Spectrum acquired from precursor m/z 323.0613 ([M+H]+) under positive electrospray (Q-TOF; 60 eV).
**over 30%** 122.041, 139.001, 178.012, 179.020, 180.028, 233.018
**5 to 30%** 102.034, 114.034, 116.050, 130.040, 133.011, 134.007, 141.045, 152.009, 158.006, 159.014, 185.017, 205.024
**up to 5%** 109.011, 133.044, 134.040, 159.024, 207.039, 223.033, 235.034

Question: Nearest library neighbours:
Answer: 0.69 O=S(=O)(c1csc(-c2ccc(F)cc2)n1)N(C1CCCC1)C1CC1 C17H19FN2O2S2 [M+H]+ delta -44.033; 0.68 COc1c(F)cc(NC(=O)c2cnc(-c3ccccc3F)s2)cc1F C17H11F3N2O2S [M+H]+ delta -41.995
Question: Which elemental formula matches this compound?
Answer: C13H11FN4O3S
Question: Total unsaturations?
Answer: 10
Question: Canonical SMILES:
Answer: NC(=O)C(NC(=O)c1cnc(-c2ccccc2F)s1)C(N)=O
Question: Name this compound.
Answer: 2-{[2-(2-fluorophenyl)-1,3-thiazol-5-yl]formamido}propanediamide
